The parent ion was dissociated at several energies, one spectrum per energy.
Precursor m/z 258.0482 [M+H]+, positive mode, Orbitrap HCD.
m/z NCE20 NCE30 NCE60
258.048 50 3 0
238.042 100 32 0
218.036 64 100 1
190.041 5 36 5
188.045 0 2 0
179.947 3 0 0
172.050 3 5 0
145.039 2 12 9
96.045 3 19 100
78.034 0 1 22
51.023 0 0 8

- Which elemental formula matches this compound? C10H6F3N3O2
- What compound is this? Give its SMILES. O=C(O)c1cnn(-c2ccccn2)c1C(F)(F)F
